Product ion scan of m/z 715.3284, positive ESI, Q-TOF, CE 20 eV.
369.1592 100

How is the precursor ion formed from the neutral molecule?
[2M+Na]+
Molecular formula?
C19H23FN2O3
Degree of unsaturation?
9
